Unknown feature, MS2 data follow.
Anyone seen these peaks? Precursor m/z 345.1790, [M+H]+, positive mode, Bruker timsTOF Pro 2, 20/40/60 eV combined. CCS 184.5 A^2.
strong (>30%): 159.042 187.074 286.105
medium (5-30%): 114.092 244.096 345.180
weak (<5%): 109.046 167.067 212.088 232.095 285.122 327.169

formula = C17H23F3N2O2
groups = amide; benzene ring; trifluoromethyl
smiles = c1ccc(C(F)(F)F)cc1C(C)(C)C(=O)NCCC(=O)NC(C)C
